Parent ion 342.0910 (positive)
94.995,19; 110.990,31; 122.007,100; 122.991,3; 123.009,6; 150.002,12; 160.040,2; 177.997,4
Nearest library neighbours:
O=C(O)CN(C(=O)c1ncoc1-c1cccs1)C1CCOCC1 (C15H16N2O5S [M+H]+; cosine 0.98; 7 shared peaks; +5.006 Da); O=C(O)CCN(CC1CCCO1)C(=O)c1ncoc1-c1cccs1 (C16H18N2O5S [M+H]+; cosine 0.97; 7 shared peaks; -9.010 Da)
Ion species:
[M+H]+
Neutral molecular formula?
C17H15N3O3S
Annotated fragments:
177.997 C8H4NO2S+; 150.002 C7H4NOS+; 122.007 C6H4NS+
Translate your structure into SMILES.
CNC(=O)c1ccc(NC(=O)c2ncoc2-c2cccs2)c(C)c1
Which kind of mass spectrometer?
Bruker timsTOF Pro 2
Collision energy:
60 eV
Collision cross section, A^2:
185.4
